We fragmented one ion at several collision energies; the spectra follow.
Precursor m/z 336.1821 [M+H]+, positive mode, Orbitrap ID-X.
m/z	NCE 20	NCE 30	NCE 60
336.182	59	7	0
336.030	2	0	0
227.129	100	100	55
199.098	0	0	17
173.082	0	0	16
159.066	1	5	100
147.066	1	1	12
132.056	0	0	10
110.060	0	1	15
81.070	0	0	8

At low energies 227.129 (C13H15N4+) dominates the spectrum; 159.066 (C8H7N4+) does so at high energies.
{"formula": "C19H21N5O", "smiles": "Cc1cc(OCC2CCN(c3ncnc4ncccc34)CC2)ccn1"}
